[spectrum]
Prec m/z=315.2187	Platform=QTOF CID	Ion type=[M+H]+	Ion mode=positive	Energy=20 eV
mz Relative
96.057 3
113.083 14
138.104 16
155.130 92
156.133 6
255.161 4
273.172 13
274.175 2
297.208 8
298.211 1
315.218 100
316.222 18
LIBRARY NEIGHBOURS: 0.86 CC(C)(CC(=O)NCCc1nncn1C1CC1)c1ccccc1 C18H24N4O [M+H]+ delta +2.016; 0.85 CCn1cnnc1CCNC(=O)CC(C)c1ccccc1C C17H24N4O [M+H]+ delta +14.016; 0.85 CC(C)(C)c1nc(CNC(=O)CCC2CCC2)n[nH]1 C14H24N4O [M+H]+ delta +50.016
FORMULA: C18H26N4O
FRAGMENTS: 297.208 C18H25N4+, 273.172 C15H21N4O+, 155.130 C7H15N4+, 138.104 C7H12N3+, 113.083 C4H9N4+
SMILES: CCc1ccc(CCC(=O)NCCc2nncn2C(C)C)cc1
NAME: 3-(4-ethylphenyl)-N-{2-[4-(propan-2-yl)-4H-1,2,4-triazol-3-yl]ethyl}propanamide
